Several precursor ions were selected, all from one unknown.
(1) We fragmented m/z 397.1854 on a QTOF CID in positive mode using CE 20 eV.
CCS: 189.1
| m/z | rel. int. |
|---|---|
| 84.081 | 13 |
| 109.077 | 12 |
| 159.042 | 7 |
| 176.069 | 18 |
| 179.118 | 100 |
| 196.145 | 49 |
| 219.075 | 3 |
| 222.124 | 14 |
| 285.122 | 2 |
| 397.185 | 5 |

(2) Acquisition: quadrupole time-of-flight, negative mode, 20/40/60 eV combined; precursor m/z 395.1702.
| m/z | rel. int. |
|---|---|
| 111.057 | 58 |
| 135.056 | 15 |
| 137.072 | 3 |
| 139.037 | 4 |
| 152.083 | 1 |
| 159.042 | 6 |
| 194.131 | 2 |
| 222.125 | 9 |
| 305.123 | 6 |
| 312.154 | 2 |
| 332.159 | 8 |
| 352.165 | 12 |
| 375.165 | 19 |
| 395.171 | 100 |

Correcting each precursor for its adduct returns 396.1781 from 397.1854 as [M+H]+, 396.1775 from 395.1702 as [M-H]-.
Question: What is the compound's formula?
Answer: C19H23F3N4O2
Question: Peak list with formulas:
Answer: from the [M-H]- precursor, 375.165 C19H21F2N4O2-, 222.125 C11H16N3O2-, 159.042 C8H6F3-, 135.056 C7H7N2O-, 111.057 C5H7N2O-
Question: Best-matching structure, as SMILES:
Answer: CC(C)c1nc(C2(NC(=O)NC(c3ccccc3)C(F)(F)F)CCCC2)no1
